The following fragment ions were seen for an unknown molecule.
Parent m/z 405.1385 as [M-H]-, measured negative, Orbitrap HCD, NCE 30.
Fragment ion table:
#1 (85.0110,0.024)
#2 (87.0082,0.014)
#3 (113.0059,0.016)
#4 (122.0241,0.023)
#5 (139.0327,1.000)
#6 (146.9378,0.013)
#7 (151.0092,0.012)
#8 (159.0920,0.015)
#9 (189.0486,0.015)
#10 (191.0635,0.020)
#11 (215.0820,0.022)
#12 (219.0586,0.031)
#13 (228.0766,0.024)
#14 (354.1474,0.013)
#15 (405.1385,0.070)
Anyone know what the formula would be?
C22H22N4O2S
What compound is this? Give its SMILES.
Cc1cc(C)nc(SCc2ccc(C(=O)NCCc3c[nH]c4ccccc34)o2)n1
